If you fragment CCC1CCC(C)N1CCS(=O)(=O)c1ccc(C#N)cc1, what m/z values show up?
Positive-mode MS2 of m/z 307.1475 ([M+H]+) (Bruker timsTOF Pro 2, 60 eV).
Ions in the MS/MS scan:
67.0539 [8] <C5H7+>
70.0651 [8] <C4H8N+>
72.0811 [2] <C4H10N+>
81.0699 [2] <C6H9+>
84.0807 [100] <C5H10N+>
98.0965 [13] <C6H12N+>
102.0341 [30] <C7H4N+>
112.1128 [19] <C7H14N+>
122.0071 [2] <C6H4NS+>
126.1284 [8] <C8H16N+>
130.0408 [3]
150.0017 [2] <C7H4NOS+>
CCS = 172.3
